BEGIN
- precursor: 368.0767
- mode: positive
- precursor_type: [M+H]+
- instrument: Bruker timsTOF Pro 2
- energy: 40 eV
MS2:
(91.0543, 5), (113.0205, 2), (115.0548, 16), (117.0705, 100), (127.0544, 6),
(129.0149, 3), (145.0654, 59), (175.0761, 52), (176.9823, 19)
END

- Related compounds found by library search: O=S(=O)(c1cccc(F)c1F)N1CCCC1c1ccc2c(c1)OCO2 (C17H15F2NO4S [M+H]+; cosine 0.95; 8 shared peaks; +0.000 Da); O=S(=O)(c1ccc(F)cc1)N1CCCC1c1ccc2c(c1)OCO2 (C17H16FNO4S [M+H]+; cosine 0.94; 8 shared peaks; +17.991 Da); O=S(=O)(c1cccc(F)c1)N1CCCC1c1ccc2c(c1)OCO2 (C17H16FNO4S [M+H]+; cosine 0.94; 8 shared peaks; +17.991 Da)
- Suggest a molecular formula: C17H15F2NO4S
- Exercise: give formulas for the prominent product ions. 176.9823 C6H3F2O2S+, 127.0544 C10H7+, 91.0543 C7H7+
- What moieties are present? sulfonamide; benzene ring; pyrrolidine; aryl fluoride
- Predicted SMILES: O=S(=O)(c1ccc(F)cc1F)N1CCCC1c1ccc2c(c1)OCO2
